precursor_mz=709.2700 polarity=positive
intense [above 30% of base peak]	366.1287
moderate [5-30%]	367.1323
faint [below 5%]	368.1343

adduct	[2M+Na]+
neutral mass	343.1395
formula	C17H20F3NO3
instrument	Bruker timsTOF Pro 2
collision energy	stepped 20/40/60 eV
ccs	249.6
